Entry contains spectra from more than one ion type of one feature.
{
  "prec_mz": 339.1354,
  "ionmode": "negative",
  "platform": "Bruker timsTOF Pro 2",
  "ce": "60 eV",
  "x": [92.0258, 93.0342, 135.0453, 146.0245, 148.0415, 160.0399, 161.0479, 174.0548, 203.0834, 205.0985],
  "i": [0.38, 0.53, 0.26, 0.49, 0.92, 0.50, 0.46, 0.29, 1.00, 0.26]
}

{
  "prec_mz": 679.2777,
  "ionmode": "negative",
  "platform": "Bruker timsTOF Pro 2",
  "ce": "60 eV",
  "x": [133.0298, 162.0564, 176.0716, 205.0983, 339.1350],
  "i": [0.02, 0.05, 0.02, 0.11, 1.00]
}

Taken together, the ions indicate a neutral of 340.1427 from 339.1354 as [M-H]-, 340.1425 from 679.2777 as [2M-H]-.
1. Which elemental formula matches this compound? C19H20N2O4
2. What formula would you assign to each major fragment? from the [M-H]- precursor, 203.0834 C11H11N2O2-; 160.0399 C9H6NO2-; 148.0415 C8H6NO2-; 146.0245 C8H4NO2-; 93.0342 C6H5O-
3. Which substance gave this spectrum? 3-{4-[2-(furan-2-yl)cyclopropanecarbonyl]piperazine-1-carbonyl}phenol
4. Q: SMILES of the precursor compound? O=C(c1cccc(O)c1)N1CCN(C(=O)C2CC2c2ccco2)CC1
